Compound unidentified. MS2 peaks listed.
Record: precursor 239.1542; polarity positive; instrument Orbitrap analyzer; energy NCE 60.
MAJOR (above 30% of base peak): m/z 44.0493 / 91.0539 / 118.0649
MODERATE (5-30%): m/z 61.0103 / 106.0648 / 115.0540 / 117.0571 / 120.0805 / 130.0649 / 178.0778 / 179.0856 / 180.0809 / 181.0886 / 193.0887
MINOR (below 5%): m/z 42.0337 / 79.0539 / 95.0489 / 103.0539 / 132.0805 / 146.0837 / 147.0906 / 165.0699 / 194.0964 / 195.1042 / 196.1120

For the [M+H]+ case the neutral comes to 239.1542 - 1.0073 = 238.1469 Da.
Candidates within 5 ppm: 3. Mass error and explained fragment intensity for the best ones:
C16H18N2 -0.3 ppm, 97%
C6H16F2N8 +1.4 ppm, 97%
C8H22N4O2S +2.4 ppm, 57%
Coverage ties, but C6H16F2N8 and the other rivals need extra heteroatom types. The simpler C16H18N2 is right (-0.3 ppm; RDBE 9).
Can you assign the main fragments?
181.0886 C13H11N+, loss of C3H8N
180.0809 C13H10N+, loss of C3H9N
179.0856 C14H11+, loss of C2H8N2
178.0778 C14H10+, loss of C2H9N2
118.0649 C8H8N+, loss of C8H11N
91.0539 C7H7+, loss of C9H12N2; benzyl/tropylium
44.0493 C2H6N+, loss of C14H13N
Observed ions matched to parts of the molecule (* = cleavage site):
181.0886 *c1c(N)cccc1C(*)c1ccccc1
180.0809 *c1c(N)cccc1C(*)c1ccccc1
91.0539 *C(*)c1ccccc1
Taken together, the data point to Nomifensine (C16H18N2; CN1Cc2c(N)cccc2C(c2ccccc2)C1).
Any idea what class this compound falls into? Organoheterocyclic compounds > Tetrahydroisoquinolines > 4-phenyltetrahydroisoquinolines
